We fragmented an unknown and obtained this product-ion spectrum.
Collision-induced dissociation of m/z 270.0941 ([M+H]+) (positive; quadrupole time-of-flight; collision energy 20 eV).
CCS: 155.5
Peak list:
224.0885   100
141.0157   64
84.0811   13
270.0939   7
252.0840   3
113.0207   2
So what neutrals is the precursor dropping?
CH2O2 (formic acid (or H2O + CO)) to 224.0885
Which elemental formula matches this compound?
C13H13F2NO3
Give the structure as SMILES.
O=C(O)C1CCCCN1C(=O)c1cc(F)cc(F)c1
